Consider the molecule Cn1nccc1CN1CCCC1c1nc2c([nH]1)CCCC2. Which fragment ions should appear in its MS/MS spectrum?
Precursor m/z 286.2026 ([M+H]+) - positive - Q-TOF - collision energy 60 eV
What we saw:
Big peaks (> 30 %)	95.061
Mid-size peaks (5–30 %)	81.045; 123.092
Small peaks (≤ 5 %)	134.085; 135.092; 147.092; 163.123
CCS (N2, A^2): 164.1
